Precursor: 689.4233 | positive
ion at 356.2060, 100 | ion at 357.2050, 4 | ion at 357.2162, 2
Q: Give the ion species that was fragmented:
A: [2M+Na]+
Q: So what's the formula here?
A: C17H27N5O2
Q: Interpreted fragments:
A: 356.2060 C17H27N5NaO2+
Q: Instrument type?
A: Bruker timsTOF Pro 2
Q: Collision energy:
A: 20 eV
Q: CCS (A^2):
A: 249.5
